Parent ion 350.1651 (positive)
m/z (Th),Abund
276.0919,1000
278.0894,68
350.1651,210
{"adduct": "[M+H]+", "candidate_formulas": "C8H25ClFN9OS (+0.8 ppm), C16H23N5O2S (+1.7 ppm), C11H18F3N9O (-2.3 ppm); 53 CHNOPSFCl formulas within 10 ppm", "formula": "C16H23N5O2S", "fragments": "276.0919 C12H14N5OS+", "smiles": "CC(C)(C)S(=O)(=O)c1ccc(N2CCC(n3cncn3)CC2)cn1", "instrument": "Bruker timsTOF Pro 2", "collision_energy": "20 eV", "ccs": "185.7"}
